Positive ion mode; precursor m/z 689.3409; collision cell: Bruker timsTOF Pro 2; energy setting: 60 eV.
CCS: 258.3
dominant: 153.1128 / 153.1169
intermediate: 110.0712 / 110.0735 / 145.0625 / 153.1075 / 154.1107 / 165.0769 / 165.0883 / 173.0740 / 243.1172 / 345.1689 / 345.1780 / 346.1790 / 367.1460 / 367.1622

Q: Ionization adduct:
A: [2M+H]+
Q: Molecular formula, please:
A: C18H24N4OS
Q: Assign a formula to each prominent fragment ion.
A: 165.0769 C7H9N4O+, 153.1128 C7H13N4+, 110.0712 C5H8N3+
Q: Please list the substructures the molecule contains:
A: amide, thioether, benzene ring
Q: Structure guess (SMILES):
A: CC(C)C(Sc1ccccc1)C(=O)N(C)Cc1nnc2n1CCC2
